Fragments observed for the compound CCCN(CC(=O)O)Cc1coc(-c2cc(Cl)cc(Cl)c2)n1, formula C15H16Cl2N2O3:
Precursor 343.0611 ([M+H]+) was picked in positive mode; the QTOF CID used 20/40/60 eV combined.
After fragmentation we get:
strong (>30%): 136.0081 170.9772 197.9881 [C9H6Cl2N+] 225.9828 [C10H6Cl2NO+]
medium (5-30%): 135.0003 163.0139 297.0562 [C14H15Cl2N2O+] 343.0617 [C15H17Cl2N2O3+]
weak (<5%): 99.0232 162.0114 [C9H5ClN+]
